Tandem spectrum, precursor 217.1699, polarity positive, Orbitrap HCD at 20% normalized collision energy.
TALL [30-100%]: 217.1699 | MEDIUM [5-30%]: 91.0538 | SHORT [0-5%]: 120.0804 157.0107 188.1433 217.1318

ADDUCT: [M+H]+
NEUTRAL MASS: 216.1626
PRECURSOR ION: C14H21N2+
DIAGNOSTIC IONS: 91.0538 = benzyl/tropylium
FORMULA: C14H20N2
SMILES: c1ccc(CN2CCC3(CC2)CNC3)cc1
